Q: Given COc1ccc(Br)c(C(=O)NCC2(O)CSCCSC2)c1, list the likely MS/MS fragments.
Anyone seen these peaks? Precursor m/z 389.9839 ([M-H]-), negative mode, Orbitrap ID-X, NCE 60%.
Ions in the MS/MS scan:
strong (>30%): 78.918 [Br-] 58.995 [C2H3S-]
medium (5-30%): 98.024 [C4H4NO2-] 41.998 [CNO-]
weak (<5%): 126.002 [C5H4NOS-] 46.996 [CH3S-]
